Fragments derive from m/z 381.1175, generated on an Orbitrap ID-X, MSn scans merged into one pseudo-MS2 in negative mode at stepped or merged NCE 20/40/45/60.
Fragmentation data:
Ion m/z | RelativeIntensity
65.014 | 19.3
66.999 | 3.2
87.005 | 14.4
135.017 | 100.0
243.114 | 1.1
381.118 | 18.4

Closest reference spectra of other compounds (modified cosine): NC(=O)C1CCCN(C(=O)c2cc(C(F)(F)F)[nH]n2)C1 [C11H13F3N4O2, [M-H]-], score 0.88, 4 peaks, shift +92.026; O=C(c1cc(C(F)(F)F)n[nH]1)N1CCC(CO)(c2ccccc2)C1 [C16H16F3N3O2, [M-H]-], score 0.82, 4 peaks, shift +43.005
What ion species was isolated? [M-H]-
Neutral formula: C17H17F3N4O3
Putative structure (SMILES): Cc1c(NC(=O)c2cc(C(F)(F)F)[nH]n2)cccc1C(=O)N1CCOCC1
